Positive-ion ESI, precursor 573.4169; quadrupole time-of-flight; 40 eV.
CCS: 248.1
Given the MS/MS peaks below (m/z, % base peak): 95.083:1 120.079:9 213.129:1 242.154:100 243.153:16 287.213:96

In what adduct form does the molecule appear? [2M+H]+. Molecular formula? C18H26N2O. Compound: N-({4-[(dimethylamino)methyl]phenyl}methyl)bicyclo[4.1.0]heptane-3-carboxamide. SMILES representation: N(C)(C)Cc1ccc(CNC(=O)C2CCC3CC3C2)cc1.
